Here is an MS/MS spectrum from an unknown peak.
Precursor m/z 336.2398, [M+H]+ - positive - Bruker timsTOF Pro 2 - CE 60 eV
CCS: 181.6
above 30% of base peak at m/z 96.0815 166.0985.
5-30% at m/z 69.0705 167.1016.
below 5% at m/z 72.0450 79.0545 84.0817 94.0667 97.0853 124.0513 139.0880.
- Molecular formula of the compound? C17H29N5O2
- Connectivity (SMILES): CC(C)N(CCNC(=O)Cn1nc2n(c1=O)CCCCC2)C1CC1
